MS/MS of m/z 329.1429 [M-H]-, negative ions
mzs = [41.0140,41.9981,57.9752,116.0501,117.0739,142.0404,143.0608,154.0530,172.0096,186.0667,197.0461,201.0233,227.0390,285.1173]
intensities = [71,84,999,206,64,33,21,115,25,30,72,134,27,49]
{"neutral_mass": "330.1514", "formula": "C17H22N4OS", "fragments": "201.0233 C9H5N4S-; 116.0501 C8H6N-; 41.9981 CNO-", "rdbe": "9", "name": "3-(hexylsulfanyl)-6-methyl-6,7-dihydro[1,2,4]triazino[5,6-d][3,1]benzoxazepine", "smiles": "CCCCCCSc1nnc2c(n1)OC(C)Nc1ccccc1-2", "instrument": "Orbitrap ID-X", "collision_energy": "NCE 60%"}
